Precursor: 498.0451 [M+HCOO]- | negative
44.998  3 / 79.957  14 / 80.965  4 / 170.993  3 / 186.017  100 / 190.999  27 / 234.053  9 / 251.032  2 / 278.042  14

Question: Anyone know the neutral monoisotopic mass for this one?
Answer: 453.0469
Question: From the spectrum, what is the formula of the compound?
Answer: C18H13F6NO4S
Question: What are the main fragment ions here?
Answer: 234.053 C13H7F3N-; 190.999 C4H6F3O3S-; 186.017 C8H3F3NO-; 80.965 HO3S-; 79.957 O3S-
Question: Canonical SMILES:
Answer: N#Cc1c(Oc2cccc(OS(=O)(=O)CCCC(F)(F)F)c2)cccc1C(F)(F)F
Question: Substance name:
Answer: BAY 59-3074
Question: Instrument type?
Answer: Orbitrap ID-X
Question: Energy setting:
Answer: NCE 60%
